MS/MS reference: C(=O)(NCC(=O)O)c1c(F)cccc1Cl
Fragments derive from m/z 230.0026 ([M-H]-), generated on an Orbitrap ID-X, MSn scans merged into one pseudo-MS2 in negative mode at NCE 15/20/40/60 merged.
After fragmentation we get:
# intense (30-100%)
100.0035 [C3H2NO3-]
# moderate (5-30%)
41.9982 [CNO-] / 56.0139 [C2H2NO-] / 128.9908 [C6H3ClF-] / 230.0020 [C9H6ClFNO3-]
